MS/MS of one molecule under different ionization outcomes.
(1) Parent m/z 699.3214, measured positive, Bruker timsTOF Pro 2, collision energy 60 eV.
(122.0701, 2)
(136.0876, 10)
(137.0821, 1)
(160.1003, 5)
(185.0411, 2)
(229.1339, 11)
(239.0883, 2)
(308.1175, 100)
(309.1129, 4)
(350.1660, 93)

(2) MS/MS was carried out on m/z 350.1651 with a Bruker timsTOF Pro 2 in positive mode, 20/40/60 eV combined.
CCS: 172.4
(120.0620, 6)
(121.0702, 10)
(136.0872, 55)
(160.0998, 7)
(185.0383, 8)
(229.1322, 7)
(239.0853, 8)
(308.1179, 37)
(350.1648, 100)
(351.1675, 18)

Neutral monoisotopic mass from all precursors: 349.1571 from 699.3214 as [2M+H]+, 349.1578 from 350.1651 as [M+H]+.
- What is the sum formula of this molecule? C16H23N5O2S
- Label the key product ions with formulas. from the [M+H]+ precursor, 308.1179 C13H18N5O2S+; 239.0853 C11H15N2O2S+; 160.0998 C10H12N2+; 136.0872 C7H10N3+
- Give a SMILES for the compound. CC(C)n1cnnc1C1CCCN(c2ccc(S(C)(=O)=O)cn2)C1
